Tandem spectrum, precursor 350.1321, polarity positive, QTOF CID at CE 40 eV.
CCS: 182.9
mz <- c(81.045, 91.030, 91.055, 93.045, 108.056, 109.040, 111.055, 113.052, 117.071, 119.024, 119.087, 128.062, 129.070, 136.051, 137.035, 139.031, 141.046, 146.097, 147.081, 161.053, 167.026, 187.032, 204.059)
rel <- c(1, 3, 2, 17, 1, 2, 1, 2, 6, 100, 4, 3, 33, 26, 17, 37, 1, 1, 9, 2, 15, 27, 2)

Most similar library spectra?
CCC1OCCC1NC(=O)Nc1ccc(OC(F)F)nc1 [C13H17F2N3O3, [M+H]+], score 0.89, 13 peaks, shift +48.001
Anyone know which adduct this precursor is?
[M+H]+
Which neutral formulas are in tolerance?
C12H15N9O4 (+0.4 ppm), C18H21FNO3P (+1.5 ppm), C8H19F3N7O3P (+2.6 ppm), C17H17F2N3O3 (+2.9 ppm), C11H20ClN7O4 (-4.9 ppm); 77 CHNOPSFCl formulas within 10 ppm
State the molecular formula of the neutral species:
C17H17F2N3O3
Assigned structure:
c1ccc2c(c1)CCC(O)C2NC(=O)Nc1ccc(OC(F)F)nc1
